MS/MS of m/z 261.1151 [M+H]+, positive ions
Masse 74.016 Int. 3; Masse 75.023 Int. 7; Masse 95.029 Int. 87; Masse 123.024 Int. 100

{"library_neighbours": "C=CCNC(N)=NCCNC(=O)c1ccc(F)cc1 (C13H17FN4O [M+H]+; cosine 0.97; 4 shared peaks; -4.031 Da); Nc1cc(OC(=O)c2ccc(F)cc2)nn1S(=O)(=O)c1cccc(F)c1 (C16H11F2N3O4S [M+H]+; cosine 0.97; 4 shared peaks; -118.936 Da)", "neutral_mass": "260.1073", "formula": "C13H13FN4O", "fragments": "123.024 C7H4FO+; 95.029 C6H4F+; 75.023 C6H3+", "groups": "amide; benzene ring; aryl fluoride", "smiles": "Cc1nnc(NC(=O)c2cccc(F)c2)n1C1CC1", "instrument": "Bruker timsTOF Pro 2", "collision_energy": "40 eV", "ccs": "156.4"}
